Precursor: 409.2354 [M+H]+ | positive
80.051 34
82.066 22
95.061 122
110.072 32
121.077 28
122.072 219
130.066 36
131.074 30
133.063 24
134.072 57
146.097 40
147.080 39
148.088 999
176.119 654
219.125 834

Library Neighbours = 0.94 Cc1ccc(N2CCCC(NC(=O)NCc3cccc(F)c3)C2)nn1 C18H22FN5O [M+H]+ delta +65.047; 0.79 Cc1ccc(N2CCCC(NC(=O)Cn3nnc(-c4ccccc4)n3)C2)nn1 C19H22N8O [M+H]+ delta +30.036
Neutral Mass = 408.2274
Candidate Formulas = C22H28N6O2 (+1.8 ppm), C20H33N4O3P (-2.2 ppm), C17H26F2N10 (-7.0 ppm); 69 CHNOPSFCl formulas within 10 ppm
Formula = C22H28N6O2
Precursor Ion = C22H29N6O2+
Rdbe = 12
Smiles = C1CC(NC(=O)C(=O)N2CCC(c3ccncc3)CC2)CN(c2ccc(C)nn2)C1
Instrument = Bruker timsTOF Pro 2
Collision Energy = 60 eV
Ccs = 189.8
